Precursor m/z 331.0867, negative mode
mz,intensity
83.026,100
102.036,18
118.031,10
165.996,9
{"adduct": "[M-H]-", "neutral_mass": "332.0943", "candidate_formulas": "C15H16N4O3S (-1.0 ppm), C11H19ClF2N2O5 (-3.3 ppm), C9H22Cl2N6OS (-3.9 ppm), C13H23Cl2FO4 (-5.3 ppm), C12H15ClF2N6O (-7.3 ppm); 81 CHNOPSFCl formulas within 10 ppm", "formula": "C15H16N4O3S", "fragments": "165.996 C7H4NO2S-, 118.031 C7H4NO-, 102.036 C7H4N-, 83.026 C3H3N2O-", "rdbe": "10", "groups": "nitrile; sulfonamide; benzene ring", "smiles": "Cc1nc(C2(NS(=O)(=O)c3ccc(C#N)cc3)CCCC2)no1", "instrument": "Bruker timsTOF Pro 2", "collision_energy": "40 eV", "ccs": "170.2"}
